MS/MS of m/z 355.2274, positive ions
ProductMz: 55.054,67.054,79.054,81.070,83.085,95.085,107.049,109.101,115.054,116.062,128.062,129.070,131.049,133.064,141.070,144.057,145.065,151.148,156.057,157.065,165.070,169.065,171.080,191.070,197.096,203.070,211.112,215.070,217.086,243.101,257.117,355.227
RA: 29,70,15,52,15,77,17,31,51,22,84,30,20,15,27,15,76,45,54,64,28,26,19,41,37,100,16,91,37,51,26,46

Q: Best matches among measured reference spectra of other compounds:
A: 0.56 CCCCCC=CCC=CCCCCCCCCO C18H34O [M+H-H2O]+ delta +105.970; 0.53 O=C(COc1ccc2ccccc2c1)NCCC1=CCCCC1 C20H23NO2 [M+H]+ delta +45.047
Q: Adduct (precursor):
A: [M+H-2H2O]+
Q: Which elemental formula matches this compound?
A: C23H34O5
Q: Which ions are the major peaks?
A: 215.070 C13H11O3+; 203.070 C12H11O3+; 145.065 C10H9O+; 128.062 C10H8+; 95.085 C7H11+
Q: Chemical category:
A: Benzenoids > Benzene and substituted derivatives > Phenoxyacetic acid derivatives
Q: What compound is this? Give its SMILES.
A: CCCCCC(O)CCC1C(O)CC2Cc3c(cccc3OCC(=O)O)CC21
Q: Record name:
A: Treprostinil
Q: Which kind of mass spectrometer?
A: Orbitrap ID-X, MSn scans merged into one pseudo-MS2
Q: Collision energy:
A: NCE 20/30/40/60 merged
